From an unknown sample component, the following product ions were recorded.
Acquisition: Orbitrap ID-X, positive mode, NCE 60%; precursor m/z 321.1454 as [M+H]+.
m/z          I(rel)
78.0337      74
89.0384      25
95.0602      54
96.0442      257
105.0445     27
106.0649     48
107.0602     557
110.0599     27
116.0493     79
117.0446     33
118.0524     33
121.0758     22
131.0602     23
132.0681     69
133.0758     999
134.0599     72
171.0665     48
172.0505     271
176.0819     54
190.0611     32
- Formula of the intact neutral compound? C17H16N6O
- Please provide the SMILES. O=C(NC1CN(c2ccccn2)C1)c1cnn(-c2ccccc2)n1
- What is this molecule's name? 2-phenyl-N-[1-(pyridin-2-yl)azetidin-3-yl]-2H-1,2,3-triazole-4-carboxamide
